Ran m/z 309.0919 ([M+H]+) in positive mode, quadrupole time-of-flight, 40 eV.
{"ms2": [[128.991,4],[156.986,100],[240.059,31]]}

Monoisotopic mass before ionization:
308.0840
Candidate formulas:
C14H14ClFN4O (+2.0 ppm), C9H19F2O7P (+3.2 ppm), C9H14ClF5N4 (+6.2 ppm); 63 CHNOPSFCl formulas within 10 ppm
Predicted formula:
C14H14ClFN4O
Seeing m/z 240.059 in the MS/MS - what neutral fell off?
C2H3N3
Resolved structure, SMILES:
O=C(c1ccc(F)cc1Cl)N1CCCC1Cn1ccnn1
